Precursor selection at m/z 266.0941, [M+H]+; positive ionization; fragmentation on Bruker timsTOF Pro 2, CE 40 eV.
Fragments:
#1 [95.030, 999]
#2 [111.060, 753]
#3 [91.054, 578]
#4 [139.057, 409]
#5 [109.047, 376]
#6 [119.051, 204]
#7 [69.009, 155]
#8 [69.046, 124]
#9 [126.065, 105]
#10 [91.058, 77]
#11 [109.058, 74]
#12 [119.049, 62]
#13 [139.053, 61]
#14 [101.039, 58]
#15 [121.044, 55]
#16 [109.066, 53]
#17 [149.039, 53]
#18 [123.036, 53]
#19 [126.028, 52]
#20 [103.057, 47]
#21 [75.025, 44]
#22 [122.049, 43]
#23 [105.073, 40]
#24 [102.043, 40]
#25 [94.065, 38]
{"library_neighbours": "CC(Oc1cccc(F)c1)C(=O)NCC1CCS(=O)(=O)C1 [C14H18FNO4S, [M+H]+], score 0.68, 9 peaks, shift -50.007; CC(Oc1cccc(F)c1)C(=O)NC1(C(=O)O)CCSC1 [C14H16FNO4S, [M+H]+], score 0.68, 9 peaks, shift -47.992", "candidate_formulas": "C12H12FN3O3 (+2.1 ppm), C7H16ClN7S (-3.1 ppm), C10H17FNO4P (-4.1 ppm), C15H11N3O2 (+6.4 ppm); 24 CHNOPSFCl formulas within 10 ppm", "formula": "C12H12FN3O3", "fragments": "139.057 C8H8FO+, 126.065 C5H8N3O+, 119.049 C8H7O+, 111.060 C7H8F+, 109.047 C7H6F+, 95.030 C6H4F+, 91.054 C7H7+, 69.009 C2HN2O+", "smiles": "Cc1nonc1NC(=O)C(C)Oc1ccc(F)cc1"}
